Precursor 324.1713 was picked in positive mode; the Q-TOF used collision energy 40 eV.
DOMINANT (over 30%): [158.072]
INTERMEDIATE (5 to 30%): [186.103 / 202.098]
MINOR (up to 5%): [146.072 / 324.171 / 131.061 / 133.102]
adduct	[M+H]+
neutral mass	323.1634
formula	C19H21N3O2
smiles	Cc1ccc(OCC(O)Cn2nccc2-c2cccnc2)c(C)c1
